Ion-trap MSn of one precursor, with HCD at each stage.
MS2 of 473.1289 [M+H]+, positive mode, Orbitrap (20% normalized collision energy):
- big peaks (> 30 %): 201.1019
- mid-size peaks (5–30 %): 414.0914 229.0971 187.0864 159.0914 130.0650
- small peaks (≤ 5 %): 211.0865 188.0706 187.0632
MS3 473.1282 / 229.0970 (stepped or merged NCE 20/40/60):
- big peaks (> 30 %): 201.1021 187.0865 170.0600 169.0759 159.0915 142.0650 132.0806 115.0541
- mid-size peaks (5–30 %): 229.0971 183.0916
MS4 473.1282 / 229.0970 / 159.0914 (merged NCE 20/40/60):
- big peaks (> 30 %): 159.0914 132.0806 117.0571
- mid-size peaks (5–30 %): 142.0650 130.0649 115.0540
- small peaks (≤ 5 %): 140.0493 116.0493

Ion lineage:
C22H19F6N2O3+, minus C9H6F6O gives C13H13N2O2+, minus C3H2O2 gives C10H11N2+
- Elemental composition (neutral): C22H18F6N2O3
- Proposed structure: CC(=O)NC(Cc1c[nH]c2ccccc12)C(=O)OCc1cc(C(F)(F)F)cc(C(F)(F)F)c1
